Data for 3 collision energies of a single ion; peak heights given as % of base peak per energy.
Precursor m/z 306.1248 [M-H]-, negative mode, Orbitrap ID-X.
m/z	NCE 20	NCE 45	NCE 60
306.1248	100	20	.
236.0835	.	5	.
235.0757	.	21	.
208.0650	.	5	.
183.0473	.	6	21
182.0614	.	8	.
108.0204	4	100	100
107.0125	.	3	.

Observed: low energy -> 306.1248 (C18H16N3O2-) base peak; high energy -> 108.0204 (C4H2N3O-) base peak.
Q: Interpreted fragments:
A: 108.0204 C4H2N3O-
Q: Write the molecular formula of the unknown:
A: C18H17N3O2
Q: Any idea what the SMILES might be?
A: O=C(Nc1cnn(C2CCOC2)c1)c1cccc2ccccc12
